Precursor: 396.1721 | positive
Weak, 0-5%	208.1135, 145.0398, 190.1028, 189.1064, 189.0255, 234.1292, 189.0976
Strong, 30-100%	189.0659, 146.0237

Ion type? [M+H]+. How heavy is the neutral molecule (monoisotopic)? 395.1645. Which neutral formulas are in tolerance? C22H22FN3O3 (+0.8 ppm), C13H25N5O9 (-1.0 ppm), C17H26ClN7S (-2.7 ppm), C17H31ClFN3S2 (+4.1 ppm); 48 CHNOPSFCl formulas within 5 ppm. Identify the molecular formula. C22H22FN3O3. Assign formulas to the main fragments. 189.0659 C10H9N2O2+, 146.0237 C8H4NO2+. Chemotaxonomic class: Organic oxygen compounds > Organooxygen compounds > Carbonyl compounds. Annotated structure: O=C(c1ccc(F)cc1)C1CCN(CCn2c(=O)[nH]c3ccccc3c2=O)CC1. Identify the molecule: Ketanserin. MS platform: Orbitrap ID-X. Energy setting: 45% (normalized).
